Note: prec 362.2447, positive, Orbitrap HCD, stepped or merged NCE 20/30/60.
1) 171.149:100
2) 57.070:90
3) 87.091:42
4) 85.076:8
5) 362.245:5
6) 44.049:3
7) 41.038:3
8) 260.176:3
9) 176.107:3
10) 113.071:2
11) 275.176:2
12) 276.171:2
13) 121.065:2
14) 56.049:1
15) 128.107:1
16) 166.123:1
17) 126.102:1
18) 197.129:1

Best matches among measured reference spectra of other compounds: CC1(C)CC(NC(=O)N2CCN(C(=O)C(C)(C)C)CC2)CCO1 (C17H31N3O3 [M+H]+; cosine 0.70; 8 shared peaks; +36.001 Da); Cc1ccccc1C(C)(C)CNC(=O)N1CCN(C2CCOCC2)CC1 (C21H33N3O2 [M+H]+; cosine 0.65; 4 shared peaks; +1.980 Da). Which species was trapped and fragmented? [M+H]+. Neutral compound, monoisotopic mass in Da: 361.2365. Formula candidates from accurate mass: C17H32FN3O4 (-0.7 ppm), C20H31N3O3 (+2.4 ppm), C19H36ClNO3 (-2.6 ppm), C15H32ClN7O (+4.8 ppm); 9 CHNOPSFCl formulas within 5 ppm. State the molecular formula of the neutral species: C20H31N3O3. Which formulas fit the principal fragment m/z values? 171.149 C9H19N2O+; 87.091 C4H11N2+; 85.076 C4H9N2+; 57.070 C4H9+; 44.049 C2H6N+. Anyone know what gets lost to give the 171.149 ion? C11H13NO2. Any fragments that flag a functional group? 57.070 = butyl cation. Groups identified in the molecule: amide; methoxy; urea; benzene ring; piperazine. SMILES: COc1cccc(CCCNC(=O)N2CCN(C(=O)C(C)(C)C)CC2)c1.
